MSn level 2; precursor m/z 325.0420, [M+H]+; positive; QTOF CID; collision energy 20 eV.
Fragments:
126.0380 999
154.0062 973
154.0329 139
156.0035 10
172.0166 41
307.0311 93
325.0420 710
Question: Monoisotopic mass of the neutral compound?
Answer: 324.0335
Question: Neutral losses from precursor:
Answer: H2O (water) to 307.0311
Question: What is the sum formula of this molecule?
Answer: C14H13ClN2O3S
Question: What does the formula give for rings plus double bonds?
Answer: 9
Question: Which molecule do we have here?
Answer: 2-chloro-4-[2-(2-ethyl-1,3-thiazol-4-yl)acetamido]benzoic acid
Question: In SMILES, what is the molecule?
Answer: CCc1nc(CC(=O)Nc2ccc(C(=O)O)c(Cl)c2)cs1
